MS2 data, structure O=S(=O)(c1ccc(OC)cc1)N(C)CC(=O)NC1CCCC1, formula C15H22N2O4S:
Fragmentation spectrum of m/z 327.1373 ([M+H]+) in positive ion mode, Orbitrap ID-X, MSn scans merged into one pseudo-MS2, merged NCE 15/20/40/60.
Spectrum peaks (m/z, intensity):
MAJOR, over 30%: m/z 327.1372, 214.0534, 171.0110, 135.0551, 44.0494
MODERATE, 5 to 30%: m/z 125.0594, 123.0437, 95.0489
